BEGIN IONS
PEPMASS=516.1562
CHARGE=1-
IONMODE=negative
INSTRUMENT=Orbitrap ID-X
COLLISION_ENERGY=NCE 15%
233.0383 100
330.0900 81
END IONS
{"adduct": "[M-H]-", "formula": "C23H27N5O7S", "fragments": "233.0383 C11H9N2O2S-", "class": "Amino acids, peptides, and analogues", "smiles": "CCN1CCN(C(=O)NC(C(=O)NC2C(=O)N3C2SC(C)(C)C3C(=O)O)c2ccccc2)C(=O)C1=O", "name": "piperacillin"}
